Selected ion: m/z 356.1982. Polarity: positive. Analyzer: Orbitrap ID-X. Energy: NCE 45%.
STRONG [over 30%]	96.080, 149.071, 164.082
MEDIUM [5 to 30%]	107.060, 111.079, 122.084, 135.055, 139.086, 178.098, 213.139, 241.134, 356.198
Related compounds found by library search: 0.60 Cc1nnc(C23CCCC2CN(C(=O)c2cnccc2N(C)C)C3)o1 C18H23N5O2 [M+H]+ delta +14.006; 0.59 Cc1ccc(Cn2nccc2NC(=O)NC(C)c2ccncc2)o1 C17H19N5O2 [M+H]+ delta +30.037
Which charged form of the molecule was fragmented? [M+H]+
Formulas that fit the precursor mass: C17H32ClF2NS (-0.8 ppm), C12H30ClN7OS (-3.3 ppm), C20H25N3O3 (+3.7 ppm); 22 CHNOPSFCl formulas within 5 ppm
Candidate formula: C20H25N3O3
Which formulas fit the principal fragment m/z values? 241.134 C15H17N2O+; 178.098 C9H12N3O+; 164.082 C8H10N3O+; 149.071 C8H9N2O+; 135.055 C7H7N2O+; 122.084 C7H10N2+; 107.060 C6H7N2+
Functional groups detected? amide; methoxy; benzene ring; pyridine
Which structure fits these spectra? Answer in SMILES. COCC1(CNC(=O)c2cnccc2N(C)C)OCCc2ccccc21
